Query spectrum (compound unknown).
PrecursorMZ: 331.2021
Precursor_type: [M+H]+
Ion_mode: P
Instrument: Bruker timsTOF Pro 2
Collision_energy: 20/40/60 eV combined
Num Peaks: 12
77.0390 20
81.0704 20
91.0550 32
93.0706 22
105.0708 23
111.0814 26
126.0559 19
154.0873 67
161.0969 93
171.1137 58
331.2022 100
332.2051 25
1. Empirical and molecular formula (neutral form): C19H26N2O3
2. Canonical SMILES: COc1ccccc1C1(CNC(=O)N2CCC3(CCOC3)C2)CC1
